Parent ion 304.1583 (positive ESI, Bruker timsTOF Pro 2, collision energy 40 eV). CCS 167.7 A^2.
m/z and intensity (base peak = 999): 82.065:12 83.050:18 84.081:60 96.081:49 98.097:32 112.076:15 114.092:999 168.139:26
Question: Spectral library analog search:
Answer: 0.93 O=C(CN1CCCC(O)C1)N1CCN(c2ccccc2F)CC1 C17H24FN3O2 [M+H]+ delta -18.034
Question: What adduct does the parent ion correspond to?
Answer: [M+H]+
Question: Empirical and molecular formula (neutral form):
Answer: C14H25NO4S
Question: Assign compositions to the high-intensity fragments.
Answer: 114.092 C6H12NO+; 96.081 C6H10N+; 84.081 C5H10N+
Question: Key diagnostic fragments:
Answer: 84.081 = tetrahydropyridinium (piperidine type)
Question: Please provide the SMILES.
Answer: O=S(=O)(CC1CCOC1)N1CCCC(OCC2CC2)C1
